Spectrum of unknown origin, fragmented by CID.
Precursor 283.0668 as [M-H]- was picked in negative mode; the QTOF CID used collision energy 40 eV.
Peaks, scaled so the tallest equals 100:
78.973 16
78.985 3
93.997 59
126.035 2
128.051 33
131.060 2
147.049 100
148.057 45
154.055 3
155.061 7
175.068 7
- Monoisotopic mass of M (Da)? 284.0743
- What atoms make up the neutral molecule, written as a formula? C11H13FN4O2S
- Functional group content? sulfonamide; benzene ring; aryl fluoride
- Assigned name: N-{[1-(2-fluoro-6-methylphenyl)-1H-1,2,3-triazol-4-yl]methyl}methanesulfonamide
- Suggested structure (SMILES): Cc1cccc(F)c1-n1cc(CNS(C)(=O)=O)nn1
